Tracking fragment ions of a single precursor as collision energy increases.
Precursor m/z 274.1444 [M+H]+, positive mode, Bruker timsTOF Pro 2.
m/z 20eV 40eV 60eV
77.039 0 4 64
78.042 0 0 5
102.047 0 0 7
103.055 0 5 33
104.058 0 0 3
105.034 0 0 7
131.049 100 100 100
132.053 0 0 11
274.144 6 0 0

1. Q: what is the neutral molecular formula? C16H19NO3
2. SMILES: CC1CC(C(=O)O)CCN1Cc1cc2ccccc2o1
3. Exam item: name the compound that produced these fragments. rac-(2R,4R)-1-[(1-benzofuran-2-yl)methyl]-2-methylpiperidine-4-carboxylic acid
